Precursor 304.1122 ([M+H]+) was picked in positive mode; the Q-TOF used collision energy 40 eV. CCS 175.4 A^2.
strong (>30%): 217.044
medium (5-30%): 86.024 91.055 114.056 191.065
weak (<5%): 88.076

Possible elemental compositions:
C11H20ClF2NO4 (+0.1 ppm), C15H17N3O2S (+2.6 ppm), C10H17F4N3OS (+6.9 ppm), C10H15F2N7S (-9.4 ppm); 44 CHNOPSFCl formulas within 10 ppm
What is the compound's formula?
C15H17N3O2S
Identify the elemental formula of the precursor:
C15H18N3O2S+
Give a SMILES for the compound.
O=C(Nc1ncc(Cc2ccccc2)s1)N1CCC(O)C1
